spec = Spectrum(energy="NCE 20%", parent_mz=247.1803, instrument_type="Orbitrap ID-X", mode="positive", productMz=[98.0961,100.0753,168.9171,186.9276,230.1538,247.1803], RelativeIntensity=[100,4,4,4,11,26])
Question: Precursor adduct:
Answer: [M+H]+
Question: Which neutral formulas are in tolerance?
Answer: C15H22N2O (-0.8 ppm)
Question: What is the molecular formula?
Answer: C15H22N2O
Question: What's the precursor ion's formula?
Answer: C15H23N2O+
Question: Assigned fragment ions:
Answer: 230.1538 C15H20NO+, 100.0753 C5H10NO+, 98.0961 C6H12N+
Question: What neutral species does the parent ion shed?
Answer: H3N (ammonia) to 230.1538
Question: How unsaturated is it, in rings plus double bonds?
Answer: 6
Question: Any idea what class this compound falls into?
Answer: Organoheterocyclic compounds > Piperidines > Piperidinecarboxylic acids and derivatives
Question: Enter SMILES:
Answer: Cc1cccc(C)c1NC(=O)C1CCCCN1C
Question: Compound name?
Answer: mepivacaine
